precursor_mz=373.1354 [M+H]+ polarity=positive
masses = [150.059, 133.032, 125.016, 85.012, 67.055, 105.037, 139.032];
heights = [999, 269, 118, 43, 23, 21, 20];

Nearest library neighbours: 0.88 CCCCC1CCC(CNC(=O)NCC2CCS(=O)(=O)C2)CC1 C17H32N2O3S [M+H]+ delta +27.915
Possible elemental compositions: C20H18F2N2O3 (-1.1 ppm), C17H25ClN2O3S (+1.8 ppm), C19H26Cl2O3 (+6.0 ppm), C21H25O2PS (-8.5 ppm); 111 CHNOPSFCl formulas within 10 ppm
Predicted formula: C17H25ClN2O3S
Compound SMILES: O=S1(=O)CCCC1CNC(=O)NCC(c1ccc(Cl)cc1)C(C)C
MS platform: Bruker timsTOF Pro 2
Energy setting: 40 eV
Collision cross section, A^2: 179.1
